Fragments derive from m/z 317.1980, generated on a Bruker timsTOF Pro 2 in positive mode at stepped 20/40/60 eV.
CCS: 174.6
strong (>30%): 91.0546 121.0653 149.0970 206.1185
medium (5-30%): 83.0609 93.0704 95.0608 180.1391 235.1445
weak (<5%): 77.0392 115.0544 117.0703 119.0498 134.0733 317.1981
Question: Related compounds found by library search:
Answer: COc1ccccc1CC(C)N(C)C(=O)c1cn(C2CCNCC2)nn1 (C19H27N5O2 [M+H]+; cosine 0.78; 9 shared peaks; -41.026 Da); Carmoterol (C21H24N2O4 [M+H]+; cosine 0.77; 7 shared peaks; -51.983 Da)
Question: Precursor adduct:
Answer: [M+H]+
Question: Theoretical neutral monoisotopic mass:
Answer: 316.1899
Question: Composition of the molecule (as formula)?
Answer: C17H24N4O2
Question: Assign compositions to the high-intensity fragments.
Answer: 206.1185 C12H16NO2+, 149.0970 C10H13O+, 121.0653 C8H9O+, 95.0608 C5H7N2+, 91.0546 C7H7+
Question: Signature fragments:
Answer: 91.0546 = benzyl/tropylium
Question: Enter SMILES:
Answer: COc1ccccc1CC(C)N(C)C(=O)NCc1cnn(C)c1
